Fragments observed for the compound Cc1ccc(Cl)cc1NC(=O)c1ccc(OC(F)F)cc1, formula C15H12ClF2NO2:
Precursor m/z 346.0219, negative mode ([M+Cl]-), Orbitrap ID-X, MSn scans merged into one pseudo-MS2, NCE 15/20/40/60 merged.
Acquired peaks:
# m/z (Th)	RA
75.0240	4
93.0345	10
121.0294	17
143.0312	10
166.0064	11
224.0271	3
272.0281	4
292.0343	7
310.0451	100
